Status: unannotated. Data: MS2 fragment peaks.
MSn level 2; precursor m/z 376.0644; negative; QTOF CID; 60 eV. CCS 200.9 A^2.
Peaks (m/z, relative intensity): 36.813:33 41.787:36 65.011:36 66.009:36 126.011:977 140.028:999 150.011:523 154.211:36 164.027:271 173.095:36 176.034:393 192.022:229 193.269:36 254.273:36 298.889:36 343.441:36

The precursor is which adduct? [M-H]-. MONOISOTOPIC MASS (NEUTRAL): 377.0698. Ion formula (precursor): C18H16Cl2N3O2-. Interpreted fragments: 140.028 C7H7ClN-. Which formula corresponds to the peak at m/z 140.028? C7H7ClN-. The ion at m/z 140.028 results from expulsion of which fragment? C11H9ClN2O2. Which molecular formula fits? C18H17Cl2N3O2. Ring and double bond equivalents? 11. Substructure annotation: lactam; urea; benzene ring; aryl chloride. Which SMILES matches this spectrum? Cc1ccc(Cl)cc1NC(=O)NC1CCN(c2ccccc2Cl)C1=O.
